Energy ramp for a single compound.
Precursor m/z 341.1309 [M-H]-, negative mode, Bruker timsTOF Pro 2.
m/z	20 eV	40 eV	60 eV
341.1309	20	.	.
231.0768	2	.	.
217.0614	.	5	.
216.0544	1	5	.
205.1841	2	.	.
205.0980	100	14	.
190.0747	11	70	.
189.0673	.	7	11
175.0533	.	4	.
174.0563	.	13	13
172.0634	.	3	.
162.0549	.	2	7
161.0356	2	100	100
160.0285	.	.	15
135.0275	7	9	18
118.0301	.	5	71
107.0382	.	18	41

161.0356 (C8H5N2O2-) becomes the base peak at high energy, while 205.0980 (C11H13N2O2-) holds that role at low energy.
fragments	205.0980 C11H13N2O2-, 190.0747 C10H10N2O2-, 189.0673 C10H9N2O2-, 174.0563 C10H8NO2-, 161.0356 C8H5N2O2-, 118.0301 C7H4NO-
formula	C19H19FN2O3
smiles	C(=O)(NC1CC1)c1cc(OC)ccc1NC(=O)Cc1ccc(F)cc1
